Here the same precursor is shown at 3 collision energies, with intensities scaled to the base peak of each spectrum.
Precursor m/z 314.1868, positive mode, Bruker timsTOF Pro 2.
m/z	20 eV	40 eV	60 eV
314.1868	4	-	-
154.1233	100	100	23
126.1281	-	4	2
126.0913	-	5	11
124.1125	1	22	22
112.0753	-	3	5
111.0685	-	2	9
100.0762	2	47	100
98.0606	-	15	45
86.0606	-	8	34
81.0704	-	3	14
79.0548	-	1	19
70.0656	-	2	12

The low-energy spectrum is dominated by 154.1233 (C9H16NO+), the high-energy spectrum by 100.0762 (C5H10NO+).
Selected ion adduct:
[M+H]+
Write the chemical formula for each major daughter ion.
154.1233 C9H16NO+, 126.0913 C7H12NO+, 124.1125 C8H14N+, 100.0762 C5H10NO+, 98.0606 C5H8NO+, 86.0606 C4H8NO+, 81.0704 C6H9+, 79.0548 C6H7+
Provide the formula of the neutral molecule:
C18H23N3O2
Identify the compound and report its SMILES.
c1ccc(-c2noc(CCN3CCOCC3CC3CC3)n2)cc1
